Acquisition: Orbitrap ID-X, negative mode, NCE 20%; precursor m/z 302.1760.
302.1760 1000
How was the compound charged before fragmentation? [M-H]-. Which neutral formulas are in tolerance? C18H25NO3 (-0.6 ppm), C8H23F2N7O3 (+0.8 ppm), C11H22FN7O2 (+4.5 ppm); 9 CHNOPSFCl formulas within 5 ppm. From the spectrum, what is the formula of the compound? C18H25NO3.
